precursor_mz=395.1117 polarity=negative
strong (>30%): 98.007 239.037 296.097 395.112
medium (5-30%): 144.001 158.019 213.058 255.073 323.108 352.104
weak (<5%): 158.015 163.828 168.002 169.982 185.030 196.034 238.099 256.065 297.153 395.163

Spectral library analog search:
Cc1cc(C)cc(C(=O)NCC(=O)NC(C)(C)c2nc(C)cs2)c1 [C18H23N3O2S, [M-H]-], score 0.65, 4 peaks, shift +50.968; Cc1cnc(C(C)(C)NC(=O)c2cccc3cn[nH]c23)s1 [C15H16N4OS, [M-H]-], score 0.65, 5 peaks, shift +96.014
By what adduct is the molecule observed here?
[M-H]-
Exact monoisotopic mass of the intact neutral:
396.1187
Molecular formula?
C18H22ClFN4OS
Which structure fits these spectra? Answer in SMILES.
Cc1cnc(C(C)(C)NC(=O)NC2CCN(c3ccc(Cl)c(F)c3)C2)s1
Instrument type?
Bruker timsTOF Pro 2
Energy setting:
stepped 20/40/60 eV
CCS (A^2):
196.4
